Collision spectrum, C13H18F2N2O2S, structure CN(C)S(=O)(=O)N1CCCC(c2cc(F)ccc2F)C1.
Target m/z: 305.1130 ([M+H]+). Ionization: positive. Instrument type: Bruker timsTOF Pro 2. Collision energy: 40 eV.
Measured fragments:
**+++, over 30%** 127.0357, 167.0670
**++, 5 to 30%** 68.0497, 108.0115, 147.0604, 153.0506, 196.0932
**+, up to 5%** 69.0576, 139.0363, 152.0426, 164.0434, 165.0512
